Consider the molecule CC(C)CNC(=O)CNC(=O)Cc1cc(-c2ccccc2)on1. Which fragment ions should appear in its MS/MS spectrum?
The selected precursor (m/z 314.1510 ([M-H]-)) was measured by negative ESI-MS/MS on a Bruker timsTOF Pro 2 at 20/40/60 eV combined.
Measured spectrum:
314.152: I = 100, 215.083: I = 64, 200.060: I = 9,
197.072: I = 24, 158.060: I = 9, 144.046: I = 59,
119.051: I = 10, 102.035: I = 8
CCS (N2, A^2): 182.7
